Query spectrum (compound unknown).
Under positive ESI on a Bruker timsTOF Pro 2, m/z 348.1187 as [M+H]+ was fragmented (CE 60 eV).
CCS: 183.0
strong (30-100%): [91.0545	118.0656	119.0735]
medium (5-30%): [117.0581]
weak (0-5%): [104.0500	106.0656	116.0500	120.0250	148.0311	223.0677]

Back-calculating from [M+H]+, 348.1187 - 1.0073 yields a neutral mass of 347.1114 Da.
Elemental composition C17H18FN3O2S (+3.0 ppm, RDBE 10), picked from 79 formulas within 10 ppm.
Annotated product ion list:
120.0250 C7H3FN+, loss of C10H16N2O2S
118.0656 C8H8N+, loss of C9H11FN2O2S
104.0500 C7H6N+, loss of C10H13FN2O2S
91.0545 C7H7+, loss of C10H12FN3O2S; benzyl/tropylium
Fragments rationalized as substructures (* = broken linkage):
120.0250 *c1ccc(C#N)cc1F
118.0656 *Cc1ccc(C)c(N*)c1
104.0500 *Nc1cc(*)ccc1C
91.0545 *c1ccc(C)c(*)c1
We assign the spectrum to 4-cyano-N-{5-[(dimethylamino)methyl]-2-methylphenyl}-2-fluorobenzene-1-sulfonamide, formula C17H18FN3O2S, SMILES Cc1ccc(CN(C)C)cc1NS(=O)(=O)c1ccc(C#N)cc1F.
